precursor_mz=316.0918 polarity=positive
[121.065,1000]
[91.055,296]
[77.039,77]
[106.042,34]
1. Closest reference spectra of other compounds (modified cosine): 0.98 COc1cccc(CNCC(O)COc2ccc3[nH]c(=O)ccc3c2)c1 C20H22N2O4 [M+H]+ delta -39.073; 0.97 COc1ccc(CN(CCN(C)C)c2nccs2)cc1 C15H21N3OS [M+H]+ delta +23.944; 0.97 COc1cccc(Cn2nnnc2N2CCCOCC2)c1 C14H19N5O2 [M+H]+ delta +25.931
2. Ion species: [M+H]+
3. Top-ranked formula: C16H14FN3OS
4. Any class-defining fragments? 91.055 = benzyl/tropylium
5. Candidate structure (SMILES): COc1cccc(CSc2nnc(-c3ccccc3F)[nH]2)c1
6. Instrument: Bruker timsTOF Pro 2
7. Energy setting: 40 eV
8. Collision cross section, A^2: 169.0
